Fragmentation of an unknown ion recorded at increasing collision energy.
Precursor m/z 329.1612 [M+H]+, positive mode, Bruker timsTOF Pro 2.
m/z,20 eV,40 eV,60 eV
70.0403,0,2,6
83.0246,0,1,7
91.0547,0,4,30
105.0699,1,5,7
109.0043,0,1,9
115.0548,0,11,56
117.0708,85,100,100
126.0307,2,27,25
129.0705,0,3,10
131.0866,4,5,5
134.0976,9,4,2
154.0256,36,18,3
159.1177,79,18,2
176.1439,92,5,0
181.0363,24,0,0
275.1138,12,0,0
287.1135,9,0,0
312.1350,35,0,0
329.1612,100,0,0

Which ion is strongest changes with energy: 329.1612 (C17H21N4O3+) at the low end, 117.0708 (C9H9+) at the high end.
Note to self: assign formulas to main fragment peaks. 312.1350 C17H18N3O3+, 275.1138 C13H15N4O3+, 181.0363 C6H5N4O3+, 176.1439 C12H18N+, 159.1177 C12H15+, 154.0256 C5H4N3O3+, 126.0307 C4H4N3O2+, 117.0708 C9H9+. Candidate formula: C17H20N4O3. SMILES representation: CCCC1c2ccccc2CCN1C(=O)c1[nH]c(=O)[nH]c(=O)c1N. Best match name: 5-amino-6-(1-propyl-1,2,3,4-tetrahydroisoquinoline-2-carbonyl)-1,2,3,4-tetrahydropyrimidine-2,4-dione.
